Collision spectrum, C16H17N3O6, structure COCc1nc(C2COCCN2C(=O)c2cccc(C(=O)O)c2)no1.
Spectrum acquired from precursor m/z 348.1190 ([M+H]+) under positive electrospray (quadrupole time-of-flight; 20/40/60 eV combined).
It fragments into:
234.0766 → 19 = C12H12NO4+ / 149.0238 → 100 = C8H5O3+ / 121.0289 → 27 = C7H5O2+ / 93.0336 → 3 = C6H5O+ / 65.0389 → 5
CCS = 180.7
